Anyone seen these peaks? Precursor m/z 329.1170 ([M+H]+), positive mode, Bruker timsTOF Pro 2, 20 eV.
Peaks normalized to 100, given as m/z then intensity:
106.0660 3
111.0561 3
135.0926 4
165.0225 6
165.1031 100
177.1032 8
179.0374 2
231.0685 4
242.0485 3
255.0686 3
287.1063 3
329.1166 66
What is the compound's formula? C17H17ClN4O
Annotation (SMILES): Cc1nnc(C2CC23CCN(c2ccc(C#N)c(Cl)c2)CC3)o1
